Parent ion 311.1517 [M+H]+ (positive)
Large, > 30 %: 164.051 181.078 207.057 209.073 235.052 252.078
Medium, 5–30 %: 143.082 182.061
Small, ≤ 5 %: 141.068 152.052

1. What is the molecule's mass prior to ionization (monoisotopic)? 310.1441
2. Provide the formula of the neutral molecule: C14H19FN4O3
3. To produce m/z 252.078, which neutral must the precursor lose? C3H9N
4. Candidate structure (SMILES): CCCNC(=O)NC(=O)CNc1cc(C(N)=O)cc(F)c1C
5. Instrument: Bruker timsTOF Pro 2
6. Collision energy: 20 eV
7. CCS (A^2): 170.3
